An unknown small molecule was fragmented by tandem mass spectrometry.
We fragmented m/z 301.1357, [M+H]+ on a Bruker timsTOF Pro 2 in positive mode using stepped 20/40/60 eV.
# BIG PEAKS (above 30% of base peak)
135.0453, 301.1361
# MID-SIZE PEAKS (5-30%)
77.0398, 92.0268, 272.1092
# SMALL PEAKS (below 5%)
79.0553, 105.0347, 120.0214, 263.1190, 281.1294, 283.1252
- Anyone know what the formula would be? C17H17FN2O2
- Assigned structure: COc1ccccc1C(=O)Nc1ccc2c(c1F)CCNC2
